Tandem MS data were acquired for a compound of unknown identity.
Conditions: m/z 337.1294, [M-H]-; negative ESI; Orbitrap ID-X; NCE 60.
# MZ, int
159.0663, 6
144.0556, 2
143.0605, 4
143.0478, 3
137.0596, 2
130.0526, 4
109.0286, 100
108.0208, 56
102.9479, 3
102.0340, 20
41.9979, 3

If [M-H]- is correct, the neutral compound is 337.1294 + 1.0073 = 338.1367 Da.
For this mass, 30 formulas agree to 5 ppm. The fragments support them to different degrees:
C12H19N8O2P -0.5 ppm, 99%
C11H15FN10O2 +1.0 ppm, 99%
C18H18N4O3 -3.6 ppm, 99%
Coverage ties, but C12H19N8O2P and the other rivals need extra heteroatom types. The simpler C18H18N4O3 is right (-3.6 ppm; RDBE 12).
Main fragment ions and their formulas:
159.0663 C8H7N4-, loss of C10H10O3
143.0605 C9H7N2-, loss of C9H10N2O3
130.0526 C8H6N2-, loss of C10H11N2O3
109.0286 C6H5O2-, loss of C12H12N4O
102.0340 C7H4N-, loss of C11H13N3O3
41.9979 CNO-, loss of C17H17N3O2; cyanate
Fragmentation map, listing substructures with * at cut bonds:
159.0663 *NN=C1N=C(N)c2ccccc21
130.0526 *N=C1N=C(*)c2ccccc21
109.0286 *Oc1ccccc1O*
Assigned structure CCOc1ccccc1OCC(=O)NN=C1N=C(N)c2ccccc21; molecular formula C18H18N4O3.
